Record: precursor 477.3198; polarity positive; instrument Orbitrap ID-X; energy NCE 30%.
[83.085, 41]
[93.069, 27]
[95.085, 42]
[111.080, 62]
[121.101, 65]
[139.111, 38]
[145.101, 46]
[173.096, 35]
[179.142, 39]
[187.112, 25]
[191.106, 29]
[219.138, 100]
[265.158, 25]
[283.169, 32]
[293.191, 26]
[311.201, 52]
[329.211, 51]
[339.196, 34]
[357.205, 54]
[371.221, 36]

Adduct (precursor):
[M+H]+
Possible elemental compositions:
C25H36N10 (+0.2 ppm), C29H45FO2S (+0.2 ppm), C21H41FN6O5 (+0.6 ppm), C28H44O6 (-2.7 ppm), C24H40N6O4 (+3.0 ppm); 33 CHNOPSFCl formulas within 5 ppm
Elemental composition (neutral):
C28H44O6
What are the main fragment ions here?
219.138 C14H19O2+, 121.101 C9H13+, 111.080 C7H11O+
Which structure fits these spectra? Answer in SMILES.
C=C(CC(O)C(C)(O)C1CCC2(O)C3=CC(=O)C4CC(O)C(O)CC4(C)C3CCC12C)C(C)C
Proposed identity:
Ergosta-7,24(28)-dien-6-one, 2,3,14,20,22-pentahydroxy-, (2beta,3beta,5beta,22R)-
